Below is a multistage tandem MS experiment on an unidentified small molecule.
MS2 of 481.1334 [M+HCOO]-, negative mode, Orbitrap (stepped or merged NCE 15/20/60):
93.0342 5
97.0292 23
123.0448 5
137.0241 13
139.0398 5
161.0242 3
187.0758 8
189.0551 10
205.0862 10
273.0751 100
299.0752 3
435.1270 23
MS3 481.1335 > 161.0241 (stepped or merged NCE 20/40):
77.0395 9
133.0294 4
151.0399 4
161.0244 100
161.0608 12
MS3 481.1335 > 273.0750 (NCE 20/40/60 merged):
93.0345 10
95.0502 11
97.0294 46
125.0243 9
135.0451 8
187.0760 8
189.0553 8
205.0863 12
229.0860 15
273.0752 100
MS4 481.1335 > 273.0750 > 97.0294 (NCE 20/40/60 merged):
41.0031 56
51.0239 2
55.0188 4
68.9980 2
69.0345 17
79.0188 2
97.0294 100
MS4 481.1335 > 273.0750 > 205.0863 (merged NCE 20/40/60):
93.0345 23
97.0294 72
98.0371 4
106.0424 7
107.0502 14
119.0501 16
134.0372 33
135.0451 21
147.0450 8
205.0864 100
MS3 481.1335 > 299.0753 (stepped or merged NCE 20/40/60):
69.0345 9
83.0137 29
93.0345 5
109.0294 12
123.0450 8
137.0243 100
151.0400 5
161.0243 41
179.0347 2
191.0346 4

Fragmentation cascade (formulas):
C22H25O12- -(C13H20O9)-> C9H5O3-
C22H25O12- -(C7H12O7)-> C15H13O5- -(C10H8O3)-> C5H5O2-
C22H25O12- -(C9H10O4)-> C13H15O8-
formula: C21H24O10
class: Flavonoids / Flavonoid glycosides
smiles: OCC1OC(Oc2cc(O)c3c(c2)OC(c2ccc(O)cc2)C(O)C3)C(O)C(O)C1O
reported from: Wisteria floribunda
